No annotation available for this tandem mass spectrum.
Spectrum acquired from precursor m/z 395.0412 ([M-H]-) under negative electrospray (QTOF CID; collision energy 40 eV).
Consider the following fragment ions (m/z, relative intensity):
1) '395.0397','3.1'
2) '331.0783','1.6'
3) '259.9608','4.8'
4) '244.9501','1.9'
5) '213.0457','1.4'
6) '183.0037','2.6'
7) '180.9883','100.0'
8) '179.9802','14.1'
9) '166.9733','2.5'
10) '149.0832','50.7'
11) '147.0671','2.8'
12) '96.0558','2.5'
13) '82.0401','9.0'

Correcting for [M-H]-, the parent compound comes out at 395.0412 + 1.0073 = 396.0485 Da.
Of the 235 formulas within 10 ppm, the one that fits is C16H17ClN4O2S2 (+0.8 ppm, RDBE 10).
Breaking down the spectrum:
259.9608 C9H7ClNO2S2-, loss of C7H9N3
180.9883 C9H6ClS-, loss of C7H10N4O2S
179.9802 C9H5ClS-, loss of C7H11N4O2S
149.0832 C7H9N4-, loss of C9H7ClO2S2
82.0401 C3H4N3-, loss of C13H12ClNO2S2
Substructures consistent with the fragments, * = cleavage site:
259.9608 *NS(=O)(=O)c1c(C)sc2ccc(Cl)cc12
180.9883 *c1c(C)sc2ccc(Cl)cc12
179.9802 *c1c(C)sc2ccc(Cl)cc12
149.0832 *NC1CCCn2nc(C)nc21
Answer: C16H17ClN4O2S2, Cc1nc2n(n1)CCCC2NS(=O)(=O)c1c(C)sc2ccc(Cl)cc12
